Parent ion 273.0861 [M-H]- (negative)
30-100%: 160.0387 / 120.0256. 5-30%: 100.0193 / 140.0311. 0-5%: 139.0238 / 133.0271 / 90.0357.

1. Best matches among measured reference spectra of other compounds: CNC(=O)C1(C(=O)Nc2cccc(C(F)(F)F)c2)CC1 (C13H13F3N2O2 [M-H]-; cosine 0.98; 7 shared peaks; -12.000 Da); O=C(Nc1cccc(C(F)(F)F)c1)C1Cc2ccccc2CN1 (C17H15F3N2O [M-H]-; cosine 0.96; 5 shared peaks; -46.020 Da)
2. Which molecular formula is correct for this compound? C12H13F3N2O2
3. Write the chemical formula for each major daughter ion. 160.0387 C7H5F3N-; 140.0311 C7H4F2N-; 139.0238 C7H3F2N-; 120.0256 C7H3FN-; 100.0193 C7H2N-
4. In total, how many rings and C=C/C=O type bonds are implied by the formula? 6
5. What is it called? N-[3-(trifluoromethyl)phenyl]morpholine-3-carboxamide
6. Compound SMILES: O=C(Nc1cccc(C(F)(F)F)c1)C1COCCN1
7. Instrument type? Bruker timsTOF Pro 2
8. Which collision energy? 60 eV
9. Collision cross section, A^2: 157.9
